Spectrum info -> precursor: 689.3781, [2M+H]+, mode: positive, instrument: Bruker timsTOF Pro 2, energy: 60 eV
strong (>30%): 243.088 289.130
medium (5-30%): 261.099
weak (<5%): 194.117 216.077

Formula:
C18H24N4O3
Structure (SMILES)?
CCOC(=O)c1cccc(N(CC)C(=O)c2ncn(C(C)(C)C)n2)c1
